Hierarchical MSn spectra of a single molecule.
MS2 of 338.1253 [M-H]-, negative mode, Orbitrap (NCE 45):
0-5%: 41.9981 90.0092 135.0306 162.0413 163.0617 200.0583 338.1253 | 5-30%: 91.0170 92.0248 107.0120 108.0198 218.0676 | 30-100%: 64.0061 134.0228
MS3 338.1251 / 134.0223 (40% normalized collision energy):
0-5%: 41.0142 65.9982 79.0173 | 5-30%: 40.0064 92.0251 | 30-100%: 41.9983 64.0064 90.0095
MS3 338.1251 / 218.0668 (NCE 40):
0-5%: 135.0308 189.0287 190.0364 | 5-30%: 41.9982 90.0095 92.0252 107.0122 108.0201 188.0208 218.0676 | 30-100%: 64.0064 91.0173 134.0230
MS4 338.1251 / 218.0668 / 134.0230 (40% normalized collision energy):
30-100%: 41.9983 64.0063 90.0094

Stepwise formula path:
C17H16N5O3-, minus C12H14NO2 gives C5H2N4O-
C17H16N5O3-, minus C8H8O gives C9H8N5O2-, minus C4H6NO gives C5H2N4O-
Q: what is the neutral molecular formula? C17H17N5O3
Assigned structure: CCOc1nccn2c(CNC(=O)c3ccc(C(C)=O)cc3)nnc12
